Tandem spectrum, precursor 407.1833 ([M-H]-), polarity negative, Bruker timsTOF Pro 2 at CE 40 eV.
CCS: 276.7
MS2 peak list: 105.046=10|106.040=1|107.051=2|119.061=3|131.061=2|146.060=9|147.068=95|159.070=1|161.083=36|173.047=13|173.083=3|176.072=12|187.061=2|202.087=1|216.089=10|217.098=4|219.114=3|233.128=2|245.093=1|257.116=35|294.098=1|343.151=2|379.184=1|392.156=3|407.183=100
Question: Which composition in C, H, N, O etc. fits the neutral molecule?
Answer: C21H24N6O3
Question: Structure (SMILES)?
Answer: COc1cc(C(=O)N2CCN(C(=O)c3nc4nc(C)cc(C)n4n3)CC2)ccc1C
Question: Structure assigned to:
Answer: 1-{5,7-dimethyl-[1,2,4]triazolo[1,5-a]pyrimidine-2-carbonyl}-4-(3-methoxy-4-methylbenzoyl)piperazine
